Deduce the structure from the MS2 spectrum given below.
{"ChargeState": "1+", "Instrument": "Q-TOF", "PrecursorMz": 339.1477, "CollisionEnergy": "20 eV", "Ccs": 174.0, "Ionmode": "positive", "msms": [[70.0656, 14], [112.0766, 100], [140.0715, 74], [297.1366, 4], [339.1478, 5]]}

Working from [M+H]+: M = 339.1477 - 1.0073 = 338.1404 Da.
Elemental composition C17H23ClN2O3 (+2.1 ppm, RDBE 7), picked from 55 formulas within 10 ppm.
Fragment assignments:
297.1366 C15H22ClN2O2+, loss of ketene (C2H2O)
140.0715 C7H10NO2+, loss of C10H14ClNO
112.0766 C6H10NO+, loss of C11H14ClNO2
70.0656 C4H8N+, loss of C13H16ClNO3; pyrrolinium (proline/pyrrolidine immonium)
Cleavage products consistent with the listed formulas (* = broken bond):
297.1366 *N1CCCC1C(=O)NCCc1cc(Cl)ccc1OCC
140.0715 *C(=O)C1CCCN1C(C)=O
112.0766 *C1CCCN1C(C)=O
70.0656 *C1CCCN1*
Correct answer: CCOc1ccc(Cl)cc1CCNC(=O)C1CCCN1C(C)=O with formula C17H23ClN2O3
